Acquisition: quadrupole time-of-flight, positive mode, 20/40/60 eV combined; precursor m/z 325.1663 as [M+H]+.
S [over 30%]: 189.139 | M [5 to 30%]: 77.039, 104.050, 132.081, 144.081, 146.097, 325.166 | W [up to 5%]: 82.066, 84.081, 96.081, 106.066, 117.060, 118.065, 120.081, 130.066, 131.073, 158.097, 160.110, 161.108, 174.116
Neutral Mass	324.1586
Precursor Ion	C18H21N4O2+
Fragments	189.139 C12H17N2+; 146.097 C10H12N+; 132.081 C9H10N+; 104.050 C7H6N+; 77.039 C6H5+
Diagnostic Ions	77.039 = phenyl
Formula	C18H20N4O2
Rdbe	11
Groups	tertiary amine, aniline nitrogen, benzene ring, furan
Smiles	c1cccc(N2CCCN(Cc3nc(-c4ccoc4)no3)CC2)c1
